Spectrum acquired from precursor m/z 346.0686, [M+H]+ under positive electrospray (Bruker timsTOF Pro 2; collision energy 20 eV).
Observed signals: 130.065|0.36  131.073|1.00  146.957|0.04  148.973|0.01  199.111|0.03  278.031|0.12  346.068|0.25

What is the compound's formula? C16H15N3O2S2. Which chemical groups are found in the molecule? aniline nitrogen; sulfonamide; benzene ring; thiophene; pyrazole. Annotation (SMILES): O=S(=O)(c1cccs1)N1CC(n2cccn2)Cc2ccccc21.
